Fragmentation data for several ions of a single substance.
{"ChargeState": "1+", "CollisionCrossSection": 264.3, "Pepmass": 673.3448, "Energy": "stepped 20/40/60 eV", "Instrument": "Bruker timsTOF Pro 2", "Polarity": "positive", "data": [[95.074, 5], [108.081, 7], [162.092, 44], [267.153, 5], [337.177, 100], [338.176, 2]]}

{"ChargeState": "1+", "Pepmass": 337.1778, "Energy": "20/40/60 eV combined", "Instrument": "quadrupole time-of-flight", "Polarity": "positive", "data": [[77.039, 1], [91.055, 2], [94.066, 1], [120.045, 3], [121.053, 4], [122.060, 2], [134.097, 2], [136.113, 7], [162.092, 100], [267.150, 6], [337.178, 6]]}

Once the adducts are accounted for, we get 336.1688 from 673.3448 as [2M+H]+; 336.1705 from 337.1778 as [M+H]+.
FORMULA	C18H20N6O
FRAGMENTS	from the [2M+H]+ precursor, 337.177 C18H21N6O+, 162.092 C10H12NO+, 108.081 C7H10N+, 95.074 C6H9N+
NAME	1-cyclopropyl-2,5-dimethyl-N-{4-[(1H-1,2,3,4-tetrazol-5-yl)methyl]phenyl}-1H-pyrrole-3-carboxamide
SMILES	Cc1cc(C(=O)Nc2ccc(Cc3nnn[nH]3)cc2)c(C)n1C1CC1
